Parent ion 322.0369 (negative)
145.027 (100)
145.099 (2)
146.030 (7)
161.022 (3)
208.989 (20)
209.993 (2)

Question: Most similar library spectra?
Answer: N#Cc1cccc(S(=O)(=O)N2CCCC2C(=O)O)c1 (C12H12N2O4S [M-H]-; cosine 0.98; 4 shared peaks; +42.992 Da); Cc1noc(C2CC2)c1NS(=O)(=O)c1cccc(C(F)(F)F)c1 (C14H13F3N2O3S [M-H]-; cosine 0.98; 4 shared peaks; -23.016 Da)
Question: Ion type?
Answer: [M-H]-
Question: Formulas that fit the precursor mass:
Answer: C12H12F3NO4S (+0.8 ppm), C12H16Cl2FN3S (+4.9 ppm), C11H18NO4PS2 (+8.3 ppm), C10H14FN3O4S2 (+9.9 ppm); 82 CHNOPSFCl formulas within 10 ppm
Question: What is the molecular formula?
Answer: C12H12F3NO4S
Question: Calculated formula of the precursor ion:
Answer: C12H11F3NO4S-
Question: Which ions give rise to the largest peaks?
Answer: 208.989 C7H4F3O2S-, 145.027 C7H4F3-
Question: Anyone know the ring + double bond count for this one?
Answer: 6
Question: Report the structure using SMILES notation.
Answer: FC(F)(F)c1cccc(S(=O)(=O)N2CCCC2C(=O)O)c1
Question: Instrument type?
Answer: Bruker timsTOF Pro 2
Question: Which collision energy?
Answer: 40 eV
Question: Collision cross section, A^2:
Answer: 164.7
